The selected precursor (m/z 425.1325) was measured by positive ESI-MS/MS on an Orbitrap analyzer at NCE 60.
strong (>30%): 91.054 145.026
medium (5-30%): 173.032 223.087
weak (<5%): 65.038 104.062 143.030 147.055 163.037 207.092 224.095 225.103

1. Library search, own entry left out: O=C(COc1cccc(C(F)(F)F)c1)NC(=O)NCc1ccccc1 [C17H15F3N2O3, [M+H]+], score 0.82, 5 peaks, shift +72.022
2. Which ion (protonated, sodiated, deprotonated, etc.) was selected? [M+H]+
3. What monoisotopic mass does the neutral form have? 424.1259
4. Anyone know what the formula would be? C21H15F3N6O
5. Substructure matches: amide; benzene ring; pyridine; trifluoromethyl
6. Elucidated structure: O=C(c1nnn(-c2ccc(C(F)(F)F)cc2)n1)N(Cc1ccccc1)c1ccccn1
